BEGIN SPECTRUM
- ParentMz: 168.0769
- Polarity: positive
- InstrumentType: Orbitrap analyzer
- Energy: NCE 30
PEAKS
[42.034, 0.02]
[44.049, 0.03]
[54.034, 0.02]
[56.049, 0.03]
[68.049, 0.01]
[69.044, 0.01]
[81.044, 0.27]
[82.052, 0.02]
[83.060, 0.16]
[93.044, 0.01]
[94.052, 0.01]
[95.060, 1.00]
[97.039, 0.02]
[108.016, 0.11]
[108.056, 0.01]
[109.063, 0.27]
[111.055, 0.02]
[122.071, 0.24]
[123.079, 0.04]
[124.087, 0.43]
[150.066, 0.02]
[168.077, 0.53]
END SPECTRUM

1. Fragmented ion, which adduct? [M+H]+
2. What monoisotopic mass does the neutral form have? 167.0695
3. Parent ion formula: C7H10N3O2+
4. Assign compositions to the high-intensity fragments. 124.087 C6H10N3+; 123.079 C6H9N3+; 122.071 C6H8N3+; 109.063 C5H7N3+; 81.044 C4H5N2+
5. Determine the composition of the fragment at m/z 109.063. C5H7N3+
6. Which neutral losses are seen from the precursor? CO2 (carbon dioxide) to 124.087, CH2O2 (formic acid (or H2O + CO)) to 122.071
7. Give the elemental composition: C7H9N3O2
8. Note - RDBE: 5
9. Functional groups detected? carboxylic acid; aniline nitrogen
10. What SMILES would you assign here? CN(CC(=O)O)c1cnccn1
